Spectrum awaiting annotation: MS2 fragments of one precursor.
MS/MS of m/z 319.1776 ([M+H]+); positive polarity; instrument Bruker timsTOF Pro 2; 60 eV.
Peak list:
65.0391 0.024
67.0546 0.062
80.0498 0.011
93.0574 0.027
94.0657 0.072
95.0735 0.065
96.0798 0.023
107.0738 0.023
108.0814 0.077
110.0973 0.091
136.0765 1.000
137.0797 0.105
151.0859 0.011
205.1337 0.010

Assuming [M+H]+, what neutral mass results? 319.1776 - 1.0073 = 318.1703 Da.
Exam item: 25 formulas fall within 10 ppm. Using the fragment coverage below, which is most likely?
C13H23FN4O4 0.0 ppm, 99%
C16H22N4O3 +3.6 ppm, 100%
C10H23N8O2P +6.8 ppm, 100%
C11H20F2N8O -7.8 ppm, 100%
C9H19FN10O2 +8.4 ppm, 100%
Candidate C16H22N4O3 preferred (+3.6 ppm, RDBE 8); candidates such as C10H23N8O2P achieve the same coverage only with more heteroatom kinds.
Assign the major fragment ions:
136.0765 C8H10NO+, loss of C8H13N3O2
110.0973 C7H12N+, loss of C9H11N3O3
108.0814 C7H10N+, loss of C9H13N3O3
95.0735 C6H9N+, loss of C10H14N3O3
94.0657 C6H8N+, loss of C10H15N3O3
Matched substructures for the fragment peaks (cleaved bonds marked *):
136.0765 *C(=O)c1cc(C)n(C)c1C
110.0973 *c1cc(C)n(C)c1C
108.0814 *c1cc(C)n(C)c1C
So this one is 1,2,5-trimethyl-N-[(3S,4S)-4-[(1-methyl-1H-pyrazol-4-yl)oxy]oxolan-3-yl]-1H-pyrrole-3-carboxamide, C16H22N4O3, with SMILES Cc1cc(C(=O)NC2COCC2Oc2cnn(C)c2)c(C)n1C.
